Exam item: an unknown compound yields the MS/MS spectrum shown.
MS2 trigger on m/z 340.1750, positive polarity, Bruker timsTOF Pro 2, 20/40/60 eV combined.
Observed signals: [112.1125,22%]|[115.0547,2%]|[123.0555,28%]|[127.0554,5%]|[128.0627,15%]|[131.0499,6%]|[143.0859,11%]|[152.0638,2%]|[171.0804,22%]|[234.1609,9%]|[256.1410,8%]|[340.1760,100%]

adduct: [M+Na]+
neutral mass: 317.1852
precursor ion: C16H23N5NaO2+
fragments: 256.1410 C13H19N3NaO+, 234.1609 C13H20N3O+, 123.0555 C6H7N2O+, 112.1125 C7H14N+
formula: C16H23N5O2
groups: amide, pyrazole
smiles: Cc1nc(C2(NC(=O)c3n[nH]c(C)c3C)CCCCCC2)no1
name: 4,5-dimethyl-N-[1-(5-methyl-1,2,4-oxadiazol-3-yl)cycloheptyl]-1H-pyrazole-3-carboxamide
